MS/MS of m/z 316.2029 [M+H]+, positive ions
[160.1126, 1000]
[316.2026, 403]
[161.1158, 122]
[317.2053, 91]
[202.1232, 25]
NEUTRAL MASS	315.1947
FORMULA	C18H25N3O2
SMILES	CC1CCc2ccccc2N1CCC(=O)NC1CCN(C)C1=O
INSTRUMENT	Bruker timsTOF Pro 2
COLLISION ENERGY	20 eV
CCS	173.2
